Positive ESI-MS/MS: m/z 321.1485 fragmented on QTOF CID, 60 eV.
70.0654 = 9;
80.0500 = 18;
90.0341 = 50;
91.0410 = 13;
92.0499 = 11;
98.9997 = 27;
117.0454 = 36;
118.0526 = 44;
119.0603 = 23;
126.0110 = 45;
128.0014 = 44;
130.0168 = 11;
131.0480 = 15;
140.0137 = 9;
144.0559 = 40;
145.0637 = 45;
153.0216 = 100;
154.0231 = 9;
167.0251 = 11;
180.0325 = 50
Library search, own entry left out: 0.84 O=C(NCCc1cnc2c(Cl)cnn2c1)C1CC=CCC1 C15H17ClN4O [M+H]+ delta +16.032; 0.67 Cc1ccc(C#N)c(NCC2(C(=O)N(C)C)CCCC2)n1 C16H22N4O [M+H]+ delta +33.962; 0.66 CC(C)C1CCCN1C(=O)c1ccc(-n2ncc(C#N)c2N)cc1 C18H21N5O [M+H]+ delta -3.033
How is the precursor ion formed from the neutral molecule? [M+H]+
Neutral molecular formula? C16H21ClN4O
Peak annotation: 180.0325 C8H7ClN3+; 144.0559 C8H6N3+; 117.0454 C7H5N2+
Name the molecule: N-(2-{3-chloropyrazolo[1,5-a]pyrimidin-6-yl}ethyl)-2-cyclobutyl-2-methylpropanamide
Write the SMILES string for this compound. CC(C)(C(=O)NCCc1cnc2c(Cl)cnn2c1)C1CCC1
